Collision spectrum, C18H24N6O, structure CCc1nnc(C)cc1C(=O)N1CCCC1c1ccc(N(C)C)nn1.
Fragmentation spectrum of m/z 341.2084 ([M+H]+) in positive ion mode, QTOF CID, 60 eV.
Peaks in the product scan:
132.073 100
161.095 79
133.077 71
149.072 66
121.078 63
131.062 62
176.119 62
160.088 48
77.039 47
91.055 40
119.062 38
94.066 36
146.073 33
106.066 31
174.104 28
123.093 23
148.088 22
122.085 20
